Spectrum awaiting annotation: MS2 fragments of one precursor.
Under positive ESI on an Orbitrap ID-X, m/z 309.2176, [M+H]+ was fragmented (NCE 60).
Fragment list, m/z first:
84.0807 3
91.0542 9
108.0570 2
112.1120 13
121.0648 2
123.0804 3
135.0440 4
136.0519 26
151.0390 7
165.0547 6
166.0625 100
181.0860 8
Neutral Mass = 308.2100
Fragments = 181.0860 C10H13O3+, 166.0625 C9H10O3+, 136.0519 C8H8O2+, 112.1120 C7H14N+, 91.0542 C7H7+
Diagnostic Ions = 91.0542 = benzyl/tropylium
Formula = C17H28N2O3
Smiles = CCN1CCCC1CNCc1ccc(OC)c(OC)c1OC
